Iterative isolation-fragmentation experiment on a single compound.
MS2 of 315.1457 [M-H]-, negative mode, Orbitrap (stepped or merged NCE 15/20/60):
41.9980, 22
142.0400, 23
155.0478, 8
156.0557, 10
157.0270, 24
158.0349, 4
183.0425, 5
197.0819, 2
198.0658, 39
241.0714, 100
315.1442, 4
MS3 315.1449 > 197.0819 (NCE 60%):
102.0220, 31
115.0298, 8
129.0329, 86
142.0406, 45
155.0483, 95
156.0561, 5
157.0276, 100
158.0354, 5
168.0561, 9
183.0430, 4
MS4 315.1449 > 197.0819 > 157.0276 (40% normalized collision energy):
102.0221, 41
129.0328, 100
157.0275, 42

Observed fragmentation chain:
C16H19N4O3- -(C5H10O3)-> C11H9N4-
{"formula": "C16H20N4O3", "smiles": "CC1Nc2cc(C#N)ccc2NC(=O)C1NC(=O)OC(C)(C)C"}
